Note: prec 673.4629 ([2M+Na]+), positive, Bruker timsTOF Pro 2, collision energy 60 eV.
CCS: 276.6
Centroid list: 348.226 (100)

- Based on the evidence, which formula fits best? C17H31N3O3
